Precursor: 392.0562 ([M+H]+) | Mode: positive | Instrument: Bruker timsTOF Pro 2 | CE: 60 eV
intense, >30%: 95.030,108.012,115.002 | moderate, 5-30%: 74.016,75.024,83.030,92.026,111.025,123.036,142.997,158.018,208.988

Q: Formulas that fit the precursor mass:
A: C11H16F3N3O5S2 (+1.5 ppm), C13H8F2N9O2P (-4.4 ppm), C15H12F3NO8 (-6.6 ppm), C19H13Cl2F2N3 (+8.9 ppm); 193 CHNOPSFCl formulas within 10 ppm
Q: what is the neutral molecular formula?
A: C11H16F3N3O5S2
Q: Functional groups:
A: sulfonamide, benzene ring, trifluoromethyl
Q: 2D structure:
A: CN(C)S(=O)(=O)NCCNS(=O)(=O)c1ccccc1OC(F)(F)F
Q: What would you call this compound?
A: dimethyl({2-[2-(trifluoromethoxy)benzenesulfonamido]ethyl}sulfamoyl)amine
